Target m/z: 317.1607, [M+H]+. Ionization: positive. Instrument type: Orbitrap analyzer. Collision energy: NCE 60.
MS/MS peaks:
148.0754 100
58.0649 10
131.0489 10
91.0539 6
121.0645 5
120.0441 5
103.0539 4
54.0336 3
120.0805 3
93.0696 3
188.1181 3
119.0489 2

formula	C16H20N4O3
rdbe	9
groups	amide; secondary amine; benzene ring
smiles	CC(=O)NC(C)(C)c1noc(C2NCCOc3ccccc32)n1
